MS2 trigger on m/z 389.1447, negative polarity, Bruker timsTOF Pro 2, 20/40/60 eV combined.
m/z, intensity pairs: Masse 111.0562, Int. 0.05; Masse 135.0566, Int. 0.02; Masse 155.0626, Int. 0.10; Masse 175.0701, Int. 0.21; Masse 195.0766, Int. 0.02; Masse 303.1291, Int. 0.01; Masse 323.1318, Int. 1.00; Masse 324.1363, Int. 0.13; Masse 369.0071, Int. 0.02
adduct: [M+HCOO]-
formula: C15H19F3N4O2
smiles: N(C(=O)N1CCN(C(=O)CC(F)(F)F)CC1)C(C)c1ccccn1
name: N-[1-(pyridin-2-yl)ethyl]-4-(3,3,3-trifluoropropanoyl)piperazine-1-carboxamide
